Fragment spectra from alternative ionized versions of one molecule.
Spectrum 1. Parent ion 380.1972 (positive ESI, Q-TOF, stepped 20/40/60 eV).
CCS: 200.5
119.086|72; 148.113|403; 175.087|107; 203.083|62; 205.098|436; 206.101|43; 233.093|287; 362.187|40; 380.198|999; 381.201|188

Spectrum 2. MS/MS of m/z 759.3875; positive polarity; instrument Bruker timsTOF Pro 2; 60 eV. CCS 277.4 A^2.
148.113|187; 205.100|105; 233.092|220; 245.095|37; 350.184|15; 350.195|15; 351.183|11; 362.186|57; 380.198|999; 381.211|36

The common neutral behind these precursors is 379.1899 from 380.1972 as [M+H]+; 379.1901 from 759.3875 as [2M+H]+.
- Which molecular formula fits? C22H25N3O3
- What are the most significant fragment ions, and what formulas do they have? from the [M+H]+ precursor, 233.093 C12H13N2O3+, 205.098 C11H13N2O2+, 175.087 C10H11N2O+, 148.113 C10H14N+, 119.086 C9H11+
- Give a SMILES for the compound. Cc1cc(C)c(N2CC(C(=O)Nc3cnc4c(c3)COCC4)CC2=O)c(C)c1
